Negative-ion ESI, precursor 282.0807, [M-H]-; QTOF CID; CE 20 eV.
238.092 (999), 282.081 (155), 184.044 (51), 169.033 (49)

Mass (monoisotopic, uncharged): 283.0878. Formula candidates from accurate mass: C11H11F2N5O2 (-0.4 ppm), C13H17NO4S (+0.5 ppm), C12H15FN3O2P (-2.2 ppm), C14H18FNS2 (+5.3 ppm), C9H17NO9 (-8.3 ppm); 28 CHNOPSFCl formulas within 10 ppm. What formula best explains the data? C13H17NO4S. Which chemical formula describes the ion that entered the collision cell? C13H16NO4S-. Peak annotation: 238.092 C12H16NO2S-; 184.044 C8H10NO2S-; 169.033 C8H9O2S-. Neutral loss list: CO2 (carbon dioxide) to 238.092. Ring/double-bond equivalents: 6. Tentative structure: CCc1cccc(S(=O)(=O)N2CCC(C(=O)O)C2)c1. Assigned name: 1-(3-ethylbenzenesulfonyl)pyrrolidine-3-carboxylic acid.
